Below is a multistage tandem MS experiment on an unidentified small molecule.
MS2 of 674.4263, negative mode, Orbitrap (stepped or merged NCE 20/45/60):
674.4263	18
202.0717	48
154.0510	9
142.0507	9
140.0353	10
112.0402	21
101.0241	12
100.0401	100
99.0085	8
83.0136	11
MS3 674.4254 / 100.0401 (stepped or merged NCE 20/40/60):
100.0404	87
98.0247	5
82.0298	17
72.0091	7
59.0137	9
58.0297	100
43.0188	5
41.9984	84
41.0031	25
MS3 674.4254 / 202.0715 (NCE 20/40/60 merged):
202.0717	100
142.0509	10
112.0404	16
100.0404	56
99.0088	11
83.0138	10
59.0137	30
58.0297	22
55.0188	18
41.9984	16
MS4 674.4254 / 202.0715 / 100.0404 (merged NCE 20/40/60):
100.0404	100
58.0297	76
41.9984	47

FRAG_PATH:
C38H60NO9-, minus C34H54O7 gives C4H6NO2-
C38H60NO9-, minus C30H48O4 gives C8H12NO5-, minus C4H6O3 gives C4H6NO2-
Adduct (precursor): [M-H]-
Which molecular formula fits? C38H61NO9
Ontology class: Lipids and lipid-like molecules > Prenol lipids > Terpene glycosides
Any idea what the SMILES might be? CC(=O)NC1C(OC2CCC3(C)C(CCC4(C)C3CC=C3C5CC(C)(C)CCC5(C(=O)O)C(O)CC34C)C2(C)C)OC(CO)C(O)C1O
Name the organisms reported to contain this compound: Tetrapleura tetraptera
